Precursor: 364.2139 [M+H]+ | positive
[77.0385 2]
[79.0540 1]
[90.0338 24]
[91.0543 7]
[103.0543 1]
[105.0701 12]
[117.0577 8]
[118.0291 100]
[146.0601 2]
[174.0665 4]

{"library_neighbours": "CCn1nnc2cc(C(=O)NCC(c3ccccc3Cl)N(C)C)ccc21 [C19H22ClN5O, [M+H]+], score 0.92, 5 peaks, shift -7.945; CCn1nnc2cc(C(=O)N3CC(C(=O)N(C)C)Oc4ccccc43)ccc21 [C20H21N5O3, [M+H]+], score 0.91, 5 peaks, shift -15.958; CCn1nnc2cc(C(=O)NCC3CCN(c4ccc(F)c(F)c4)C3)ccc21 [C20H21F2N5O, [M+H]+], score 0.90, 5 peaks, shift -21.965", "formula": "C21H25N5O", "fragments": "174.0665 C9H8N3O+; 117.0577 C8H7N+; 105.0701 C8H9+; 91.0543 C7H7+", "smiles": "c1cc2c(cc1C(=O)NCc1ccccc1CN1CCCC1)nnn2CC", "instrument": "Bruker timsTOF Pro 2", "collision_energy": "60 eV", "ccs": "194.0"}
